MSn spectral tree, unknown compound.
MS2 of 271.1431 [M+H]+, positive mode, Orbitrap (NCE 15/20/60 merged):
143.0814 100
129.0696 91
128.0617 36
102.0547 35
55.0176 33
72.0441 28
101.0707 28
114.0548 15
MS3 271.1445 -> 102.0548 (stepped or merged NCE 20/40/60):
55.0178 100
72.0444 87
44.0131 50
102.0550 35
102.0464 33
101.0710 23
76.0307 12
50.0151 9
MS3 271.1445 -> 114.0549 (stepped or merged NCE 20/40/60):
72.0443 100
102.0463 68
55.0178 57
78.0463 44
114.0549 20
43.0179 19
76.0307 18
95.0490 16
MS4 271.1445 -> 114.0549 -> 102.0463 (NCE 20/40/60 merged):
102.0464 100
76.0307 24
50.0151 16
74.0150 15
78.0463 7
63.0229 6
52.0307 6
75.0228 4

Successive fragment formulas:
C16H19N2O2+ -(C11H11N)-> C5H8NO2+
Formula: C16H18N2O2. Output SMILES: CC(=O)N1CC(C(=O)N2C3CCC2c2ccccc23)C1.
